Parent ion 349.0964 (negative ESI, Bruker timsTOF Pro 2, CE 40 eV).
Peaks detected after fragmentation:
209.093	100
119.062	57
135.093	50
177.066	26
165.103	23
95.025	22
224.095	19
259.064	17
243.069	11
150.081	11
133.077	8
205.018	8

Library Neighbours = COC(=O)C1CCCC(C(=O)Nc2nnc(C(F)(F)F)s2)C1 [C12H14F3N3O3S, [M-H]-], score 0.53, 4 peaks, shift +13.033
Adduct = [M-H]-
Neutral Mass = 350.1033
Candidate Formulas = C17H19ClN2O4 (+1.0 ppm), C11H14N10O2S (+4.2 ppm), C10H21F2N2O7P (-5.0 ppm), C9H24FN4O3PS2 (+7.2 ppm), C18H22O3S2 (+7.5 ppm); 104 CHNOPSFCl formulas within 10 ppm
Formula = C17H19ClN2O4
Smiles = COc1cc(Cl)ccc1Cn1cc(C2OCCCC2C(=O)O)cn1
